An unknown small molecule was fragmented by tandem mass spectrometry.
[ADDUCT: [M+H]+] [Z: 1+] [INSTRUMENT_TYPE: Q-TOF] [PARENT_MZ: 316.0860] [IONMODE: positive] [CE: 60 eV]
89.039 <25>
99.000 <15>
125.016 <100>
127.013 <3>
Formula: C16H14ClN3O2
Smiles: Cc1cc(C(=O)O)c2c(C)nn(Cc3ccccc3Cl)c2n1
Name: 1-[(2-chlorophenyl)methyl]-3,6-dimethyl-1H-pyrazolo[3,4-b]pyridine-4-carboxylic acid
